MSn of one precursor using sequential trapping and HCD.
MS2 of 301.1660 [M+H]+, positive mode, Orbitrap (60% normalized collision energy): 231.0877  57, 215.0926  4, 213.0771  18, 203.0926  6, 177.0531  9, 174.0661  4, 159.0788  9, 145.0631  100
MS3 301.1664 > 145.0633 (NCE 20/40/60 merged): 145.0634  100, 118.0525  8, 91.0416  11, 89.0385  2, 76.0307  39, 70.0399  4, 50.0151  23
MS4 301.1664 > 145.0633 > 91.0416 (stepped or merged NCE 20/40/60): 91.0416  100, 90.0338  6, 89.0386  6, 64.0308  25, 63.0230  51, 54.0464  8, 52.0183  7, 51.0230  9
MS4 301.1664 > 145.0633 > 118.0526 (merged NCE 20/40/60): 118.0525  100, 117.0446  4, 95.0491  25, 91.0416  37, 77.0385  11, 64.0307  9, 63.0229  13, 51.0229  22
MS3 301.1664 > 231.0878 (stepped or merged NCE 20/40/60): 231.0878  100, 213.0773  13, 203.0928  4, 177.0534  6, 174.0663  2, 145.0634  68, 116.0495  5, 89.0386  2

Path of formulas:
C16H21N4O2+ -(C8H14NO2)-> C8H7N3+ -(C2H2N2)-> C6H5N+
C16H21N4O2+ -(C8H14NO2)-> C8H7N3+ -(CHN)-> C7H6N2+
C16H21N4O2+ -(C5H10)-> C11H11N4O2+
What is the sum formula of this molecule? C16H20N4O2
What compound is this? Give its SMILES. CCC1(C)COCCN1C(=O)c1ccc(-n2cnnc2)cc1
